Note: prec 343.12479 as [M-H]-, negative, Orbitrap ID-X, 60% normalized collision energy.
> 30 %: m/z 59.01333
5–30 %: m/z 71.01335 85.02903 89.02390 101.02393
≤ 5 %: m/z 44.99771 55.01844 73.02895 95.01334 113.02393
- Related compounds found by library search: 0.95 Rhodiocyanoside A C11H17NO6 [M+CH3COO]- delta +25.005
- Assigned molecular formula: C12H24O11
- Assign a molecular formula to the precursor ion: C12H23O11-
- Compound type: Fatty acyl glycosides
- Structural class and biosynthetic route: Carbohydrates; Saccharides
- Structure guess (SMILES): OCC(O)C(O)C(OC1OC(CO)C(O)C(O)C1O)C(O)CO
- Which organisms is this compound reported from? Helianthus annuus
